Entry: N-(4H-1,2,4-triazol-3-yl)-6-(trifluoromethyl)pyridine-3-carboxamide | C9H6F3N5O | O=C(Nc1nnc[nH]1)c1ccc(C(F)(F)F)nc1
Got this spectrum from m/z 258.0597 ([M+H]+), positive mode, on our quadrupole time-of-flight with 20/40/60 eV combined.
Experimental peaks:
(78.0340,16) [C5H4N+]; (111.0306,17) [C3H3N4O+]; (128.0311,37) [C6H4F2N+]; (146.0219,46) [C6H3F3N+]; (148.0375,17) [C6H5F3N+]; (174.0168,21) [C7H3F3NO+]; (240.0498,80) [C9H5F3N5+]; (258.0605,100) [C9H7F3N5O+]
CCS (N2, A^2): 158.9
